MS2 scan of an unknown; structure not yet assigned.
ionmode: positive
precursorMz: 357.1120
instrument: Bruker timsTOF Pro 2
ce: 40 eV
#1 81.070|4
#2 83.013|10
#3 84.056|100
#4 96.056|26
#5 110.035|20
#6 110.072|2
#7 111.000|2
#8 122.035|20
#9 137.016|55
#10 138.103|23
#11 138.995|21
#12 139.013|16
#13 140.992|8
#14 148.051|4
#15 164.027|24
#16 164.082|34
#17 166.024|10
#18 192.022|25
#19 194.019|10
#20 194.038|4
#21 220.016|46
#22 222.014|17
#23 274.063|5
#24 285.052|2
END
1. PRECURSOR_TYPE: [M+H]+
2. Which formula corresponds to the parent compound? C18H17ClN4O2
3. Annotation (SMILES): O=C(Cc1coc(-c2ccc(Cl)cc2)n1)Nc1ccnn1CC1CC1
